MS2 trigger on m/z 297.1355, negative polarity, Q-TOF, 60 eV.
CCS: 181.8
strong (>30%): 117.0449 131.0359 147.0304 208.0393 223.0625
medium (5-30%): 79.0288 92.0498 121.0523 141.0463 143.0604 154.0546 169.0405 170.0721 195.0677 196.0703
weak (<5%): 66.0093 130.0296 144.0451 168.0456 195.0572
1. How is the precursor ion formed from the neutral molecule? [M-H]-
2. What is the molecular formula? C16H18N4O2
3. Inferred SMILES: c1cccc(-n2nc(C#N)c(C)c2NC(=O)COC(C)C)c1
